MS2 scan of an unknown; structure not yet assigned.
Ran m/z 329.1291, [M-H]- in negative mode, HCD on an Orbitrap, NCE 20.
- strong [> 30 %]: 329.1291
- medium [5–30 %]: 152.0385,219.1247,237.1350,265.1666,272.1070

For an [M-H]- ion, the uncharged species has mass 329.1291 + 1.0073 = 330.1364 Da.
Searched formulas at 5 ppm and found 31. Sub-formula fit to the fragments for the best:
C11H16F2N8O2 -0.2 ppm, 66%
C13H22N4O4S +0.6 ppm, 100%
C8H23ClN8O2S +3.2 ppm, 91%
C12H26O8S +4.7 ppm, 74%
Unlike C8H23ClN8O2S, C13H22N4O4S can explain m/z 152.0385, namely as C4H10NO3S-.
With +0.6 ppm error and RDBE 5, C13H22N4O4S fits the fragments better than the alternatives.
The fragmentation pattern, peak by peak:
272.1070 C11H18N3O3S-, loss of C2H3NO
152.0385 C4H10NO3S-, loss of C9H11N3O
Possible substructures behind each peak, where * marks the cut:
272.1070 *CN(C)c1cccc(S(=O)(=O)NCCOCC)n1
152.0385 *S(=O)(=O)NCCOCC
Spectrum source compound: CN(CC(=O)NC)c1cccc(S(=O)(=O)NCCOCC)n1, C13H22N4O4S.
